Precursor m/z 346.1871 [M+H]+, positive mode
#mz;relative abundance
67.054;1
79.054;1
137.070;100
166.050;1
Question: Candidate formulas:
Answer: C17H23N5O3 (-0.8 ppm), C12H24ClN9O (+1.7 ppm), C12H23F4N5O2 (+3.0 ppm); 18 CHNOPSFCl formulas within 5 ppm
Question: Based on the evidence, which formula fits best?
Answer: C17H23N5O3
Question: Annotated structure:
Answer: COc1cncc(OC2CCCN(C(=O)c3c(C)nn(C)c3C)C2)n1
Question: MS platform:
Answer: Orbitrap ID-X
Question: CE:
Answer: 60% (normalized)
